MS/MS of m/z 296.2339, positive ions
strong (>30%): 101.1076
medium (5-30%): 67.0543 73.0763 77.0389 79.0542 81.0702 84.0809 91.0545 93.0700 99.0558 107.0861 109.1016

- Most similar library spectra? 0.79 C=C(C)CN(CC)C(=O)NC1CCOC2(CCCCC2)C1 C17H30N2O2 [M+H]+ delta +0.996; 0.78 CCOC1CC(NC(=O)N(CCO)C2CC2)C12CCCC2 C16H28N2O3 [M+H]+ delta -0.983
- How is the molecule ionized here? [M+H]+
- Composition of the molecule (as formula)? C16H29N3O2
- What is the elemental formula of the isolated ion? C16H30N3O2+
- Fragment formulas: 101.1076 C5H13N2+; 79.0542 C6H7+; 77.0389 C6H5+
- What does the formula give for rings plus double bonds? 4
- SMILES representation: CC(CC(=O)N1CCCN(C(N)=O)CC1)C1CCCCC1
- Title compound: 4-(3-cyclohexylbutanoyl)-1,4-diazepane-1-carboxamide
- Instrument: Bruker timsTOF Pro 2
- Collision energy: 60 eV
- Collision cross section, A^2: 172.8
